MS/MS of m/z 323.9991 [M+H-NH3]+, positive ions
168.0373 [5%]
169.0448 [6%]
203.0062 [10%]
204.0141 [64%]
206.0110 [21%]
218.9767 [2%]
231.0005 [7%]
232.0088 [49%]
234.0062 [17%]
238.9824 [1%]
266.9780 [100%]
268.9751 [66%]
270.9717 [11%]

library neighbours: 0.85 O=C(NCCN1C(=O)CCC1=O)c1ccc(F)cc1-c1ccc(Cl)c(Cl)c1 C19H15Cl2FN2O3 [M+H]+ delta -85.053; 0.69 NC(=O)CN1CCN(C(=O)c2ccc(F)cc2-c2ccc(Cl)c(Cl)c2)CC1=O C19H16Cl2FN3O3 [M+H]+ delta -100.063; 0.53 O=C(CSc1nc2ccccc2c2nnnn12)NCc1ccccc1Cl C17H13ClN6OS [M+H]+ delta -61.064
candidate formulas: C15H11Cl2FN2O2 (+0.6 ppm), C12H10FN4O3PS (-3.4 ppm), C12H17ClO5S2 (-6.5 ppm), C16H8N2O5S (+8.8 ppm); 133 CHNOPSFCl formulas within 10 ppm
formula: C15H11Cl2FN2O2
fragments: 266.9780 C13H6Cl2FO+, 231.0005 C13H5ClFO+, 204.0141 C12H6ClF+, 203.0062 C12H5ClF+, 169.0448 C12H6F+, 168.0373 C12H5F+
rdbe: 10
groups: amide; benzene ring; aryl fluoride; aryl chloride
smiles: NC(=O)CNC(=O)c1ccc(F)cc1-c1ccc(Cl)c(Cl)c1
instrument: Bruker timsTOF Pro 2
collision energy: stepped 20/40/60 eV
ccs: 167.4
